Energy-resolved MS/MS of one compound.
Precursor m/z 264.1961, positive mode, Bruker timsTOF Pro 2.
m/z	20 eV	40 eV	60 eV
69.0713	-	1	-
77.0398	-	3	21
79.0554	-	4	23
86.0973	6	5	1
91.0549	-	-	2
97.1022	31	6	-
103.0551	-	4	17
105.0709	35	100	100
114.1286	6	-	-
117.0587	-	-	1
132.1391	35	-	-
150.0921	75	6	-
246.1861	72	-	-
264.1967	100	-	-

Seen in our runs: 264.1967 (C16H26NO2+) tops the low-energy scan, 105.0709 (C8H9+) tops the high-energy scan.
{"adduct": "[M+H]+", "fragments": "246.1861 C16H24NO+, 150.0921 C9H12NO+, 132.1391 C7H18NO+, 105.0709 C8H9+, 103.0551 C8H7+, 97.1022 C7H13+, 79.0554 C6H7+, 77.0398 C6H5+", "formula": "C16H25NO2", "smiles": "Cc1ccccc1CC(=O)NC(CCO)C(C)(C)C"}
